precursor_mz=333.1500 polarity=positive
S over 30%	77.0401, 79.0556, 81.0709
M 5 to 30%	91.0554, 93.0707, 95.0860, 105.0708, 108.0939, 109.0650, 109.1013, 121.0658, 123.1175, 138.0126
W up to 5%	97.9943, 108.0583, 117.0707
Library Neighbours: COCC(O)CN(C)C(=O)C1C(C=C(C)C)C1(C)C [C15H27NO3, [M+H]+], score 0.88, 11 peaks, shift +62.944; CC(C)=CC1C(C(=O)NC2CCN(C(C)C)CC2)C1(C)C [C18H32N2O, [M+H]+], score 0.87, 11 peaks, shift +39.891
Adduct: [M+H]+
Formula: C15H20N6OS
Fragments: 95.0860 C7H11+, 93.0707 C7H9+, 81.0709 C6H9+, 79.0556 C6H7+, 77.0401 C6H5+
Rdbe: 9
Smiles: CC(C)=CC1C(C(=O)NCc2nc(-c3nn[nH]n3)cs2)C1(C)C
Instrument: Bruker timsTOF Pro 2
Collision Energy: 60 eV
Ccs: 185.8
